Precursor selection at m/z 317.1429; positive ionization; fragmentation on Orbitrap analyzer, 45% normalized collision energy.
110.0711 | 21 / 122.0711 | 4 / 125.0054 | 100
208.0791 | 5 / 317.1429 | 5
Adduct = [M+H]+
Candidate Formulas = C12H25FO6S (+0.1 ppm), C16H20N4OS (-0.5 ppm), C14H22FN2O3P (+1.3 ppm), C12H23ClF2N2O3 (-2.9 ppm), C13H18F2N4O3 (+2.9 ppm); 23 CHNOPSFCl formulas within 5 ppm
Formula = C16H20N4OS
Fragments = 208.0791 C11H14NOS+; 125.0054 C6H5OS+; 122.0711 C6H8N3+; 110.0711 C5H8N3+
Smiles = Cc1csc(C(=O)N2CCC(Nc3cc(C)ncn3)CC2)c1
Name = 6-methyl-N-[1-(4-methylthiophene-2-carbonyl)piperidin-4-yl]pyrimidin-4-amine
